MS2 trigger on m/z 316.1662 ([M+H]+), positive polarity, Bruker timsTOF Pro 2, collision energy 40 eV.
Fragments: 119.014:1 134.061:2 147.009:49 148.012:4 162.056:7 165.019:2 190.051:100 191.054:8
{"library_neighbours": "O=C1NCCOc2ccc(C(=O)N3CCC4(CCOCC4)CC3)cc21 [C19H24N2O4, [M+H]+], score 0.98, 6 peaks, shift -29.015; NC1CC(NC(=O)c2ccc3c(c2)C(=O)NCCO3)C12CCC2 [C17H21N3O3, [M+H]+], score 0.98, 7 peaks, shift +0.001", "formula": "C17H21N3O3", "fragments": "190.051 C10H8NO3+, 162.056 C9H8NO2+, 147.009 C8H3O3+", "groups": "amide, lactam, primary amine, benzene ring, pyrrolidine", "smiles": "NC1CN(C(=O)c2ccc3c(c2)C(=O)NCCO3)CC12CCC2"}
